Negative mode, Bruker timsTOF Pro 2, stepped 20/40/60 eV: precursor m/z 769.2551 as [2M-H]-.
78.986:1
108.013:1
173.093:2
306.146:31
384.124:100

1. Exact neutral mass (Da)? 385.1308
2. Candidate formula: C16H23N3O6S
3. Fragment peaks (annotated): 306.146 C15H20N3O4-
4. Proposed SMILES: CS(=O)(=O)N(CC(=O)O)CC1CN(C(=O)CCc2ccncc2)CCO1
5. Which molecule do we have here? 2-[N-({4-[3-(pyridin-4-yl)propanoyl]morpholin-2-yl}methyl)methanesulfonamido]acetic acid
